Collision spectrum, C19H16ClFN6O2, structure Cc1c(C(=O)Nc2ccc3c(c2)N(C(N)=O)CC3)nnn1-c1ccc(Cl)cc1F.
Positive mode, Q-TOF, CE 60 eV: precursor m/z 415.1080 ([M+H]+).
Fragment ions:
116.050 (6), 118.065 (5), 128.991 (21), 135.048 (8), 143.006 (6), 143.060 (6), 144.081 (5), 148.057 (5), 149.064 (5), 153.045 (6), 156.002 (27), 156.069 (5), 156.999 (7), 169.041 (5), 169.076 (6), 170.017 (100), 171.093 (9), 182.017 (17), 199.087 (8), 210.013 (9)
Collision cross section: 193.7
